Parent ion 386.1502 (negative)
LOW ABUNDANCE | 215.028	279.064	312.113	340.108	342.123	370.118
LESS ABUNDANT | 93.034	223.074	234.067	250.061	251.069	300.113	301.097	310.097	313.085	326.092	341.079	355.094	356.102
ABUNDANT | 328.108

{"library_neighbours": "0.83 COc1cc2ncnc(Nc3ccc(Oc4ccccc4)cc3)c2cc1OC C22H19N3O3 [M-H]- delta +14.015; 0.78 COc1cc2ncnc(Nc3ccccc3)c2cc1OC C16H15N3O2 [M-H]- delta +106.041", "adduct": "[M-H]-", "neutral_mass": "387.1583", "candidate_formulas": "C23H21N3O3 (-2.1 ppm), C17H32Cl2FNOS (+2.3 ppm), C16H21N9OS (-3.9 ppm); 50 CHNOPSFCl formulas within 5 ppm", "formula": "C23H21N3O3", "precursor_ion": "C23H20N3O3-", "fragments": "356.102 C21H14N3O3-, 328.108 C20H14N3O2-, 326.092 C20H12N3O2-", "smiles": "COc1cc2ncnc(Nc3ccc(Oc4ccccc4)cc3C)c2cc1OC", "name": "APS-2-79", "instrument": "Orbitrap ID-X", "collision_energy": "NCE 60%"}
